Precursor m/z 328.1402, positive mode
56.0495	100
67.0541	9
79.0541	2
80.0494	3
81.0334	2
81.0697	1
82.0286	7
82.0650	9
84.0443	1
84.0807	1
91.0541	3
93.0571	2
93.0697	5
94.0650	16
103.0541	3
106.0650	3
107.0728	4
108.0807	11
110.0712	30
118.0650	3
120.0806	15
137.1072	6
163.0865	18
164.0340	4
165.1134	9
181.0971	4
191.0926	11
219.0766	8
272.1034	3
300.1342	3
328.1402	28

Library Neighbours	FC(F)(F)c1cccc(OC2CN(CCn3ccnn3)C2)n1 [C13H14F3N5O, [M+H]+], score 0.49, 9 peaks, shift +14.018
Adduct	[M+H]+
Neutral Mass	327.1331
Formula	C16H17N5O3
Fragments	191.0926 C9H11N4O+; 163.0865 C9H11N2O+; 110.0712 C5H8N3+; 94.0650 C6H8N+; 56.0495 C3H6N+
Smiles	O=C(Nc1ccc2c(c1)OCO2)N1CC(n2cc(C3CC3)nn2)C1
Instrument	Orbitrap ID-X
Collision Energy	NCE 20%
